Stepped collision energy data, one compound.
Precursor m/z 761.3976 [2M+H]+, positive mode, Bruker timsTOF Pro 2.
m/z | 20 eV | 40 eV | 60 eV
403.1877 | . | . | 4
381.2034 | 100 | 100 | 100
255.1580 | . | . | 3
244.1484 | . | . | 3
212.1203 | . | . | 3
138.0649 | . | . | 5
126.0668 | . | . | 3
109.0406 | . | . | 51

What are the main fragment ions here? 381.2034 C20H25N6O2+, 109.0406 C5H5N2O+
Empirical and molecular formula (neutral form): C20H24N6O2
Top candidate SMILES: Cn1cnc(C(=O)N2CCC(C3OCCC3Nc3ccc(C#N)cn3)CC2)c1
